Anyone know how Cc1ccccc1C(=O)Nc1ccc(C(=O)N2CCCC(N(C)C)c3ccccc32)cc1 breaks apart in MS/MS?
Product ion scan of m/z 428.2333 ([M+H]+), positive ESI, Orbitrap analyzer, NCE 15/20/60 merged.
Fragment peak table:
# > 30 %
119.0491; 238.0864
# 5–30 %
121.0284; 383.1754
# ≤ 5 %
91.0542; 144.0809; 428.2334
